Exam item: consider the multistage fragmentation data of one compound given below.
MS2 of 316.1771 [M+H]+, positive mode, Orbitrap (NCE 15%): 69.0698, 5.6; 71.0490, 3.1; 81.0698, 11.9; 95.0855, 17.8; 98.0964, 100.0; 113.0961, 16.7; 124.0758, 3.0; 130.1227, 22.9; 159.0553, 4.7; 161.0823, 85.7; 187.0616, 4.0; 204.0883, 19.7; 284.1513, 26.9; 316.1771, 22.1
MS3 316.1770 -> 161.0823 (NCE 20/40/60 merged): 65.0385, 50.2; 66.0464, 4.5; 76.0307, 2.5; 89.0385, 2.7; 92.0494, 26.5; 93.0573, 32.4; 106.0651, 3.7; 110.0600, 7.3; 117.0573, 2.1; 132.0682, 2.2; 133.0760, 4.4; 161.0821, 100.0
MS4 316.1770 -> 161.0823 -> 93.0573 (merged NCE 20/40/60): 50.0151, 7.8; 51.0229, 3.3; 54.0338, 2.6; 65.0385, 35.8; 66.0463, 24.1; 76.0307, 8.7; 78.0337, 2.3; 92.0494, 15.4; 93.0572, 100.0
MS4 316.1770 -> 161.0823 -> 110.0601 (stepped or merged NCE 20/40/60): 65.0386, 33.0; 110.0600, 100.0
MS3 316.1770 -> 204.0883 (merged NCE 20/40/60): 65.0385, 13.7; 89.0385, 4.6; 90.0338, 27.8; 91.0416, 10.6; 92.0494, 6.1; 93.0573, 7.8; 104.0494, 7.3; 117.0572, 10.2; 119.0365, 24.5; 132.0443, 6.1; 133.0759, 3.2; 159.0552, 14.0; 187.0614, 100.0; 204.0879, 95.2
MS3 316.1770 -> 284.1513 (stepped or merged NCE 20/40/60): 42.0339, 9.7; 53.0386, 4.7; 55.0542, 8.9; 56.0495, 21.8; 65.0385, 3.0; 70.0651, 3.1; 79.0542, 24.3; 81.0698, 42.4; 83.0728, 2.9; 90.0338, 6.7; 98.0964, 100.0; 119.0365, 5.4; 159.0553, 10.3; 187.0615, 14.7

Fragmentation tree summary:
C16H22N5O2+ -(C8H13NO2)-> C8H9N4+ -(C2H2N3)-> C6H7N+
C16H22N5O2+ -(C7H12O)-> C9H10N5O+
C16H22N5O2+ -(CH4O)-> C15H18N5O+
Formula	C16H21N5O2
Smiles	C1(CCOC)(CNC(=O)Nc2cccc(-n3ccnn3)c2)CC1
